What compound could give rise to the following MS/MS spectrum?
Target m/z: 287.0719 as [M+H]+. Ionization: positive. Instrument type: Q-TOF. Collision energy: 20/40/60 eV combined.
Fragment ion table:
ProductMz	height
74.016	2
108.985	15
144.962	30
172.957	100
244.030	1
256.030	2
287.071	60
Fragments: 172.957 C7H3Cl2O+; 144.962 C6H3Cl2+; 108.985 C6H2Cl+
Formula: C13H16Cl2N2O
Rdbe: 6
Smiles: CNCC1CCN(C(=O)c2c(Cl)cccc2Cl)C1
